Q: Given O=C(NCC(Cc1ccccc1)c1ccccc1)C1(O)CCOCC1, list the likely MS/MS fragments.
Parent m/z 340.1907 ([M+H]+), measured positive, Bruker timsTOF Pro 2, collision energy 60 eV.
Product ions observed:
M/Z | rel_int % | label
:-: | :-: | :-:
91.055 | 100 | C7H7+
117.070 | 12 | C9H9+
115.055 | 8 | C9H7+
98.061 | 6 | C5H8NO+
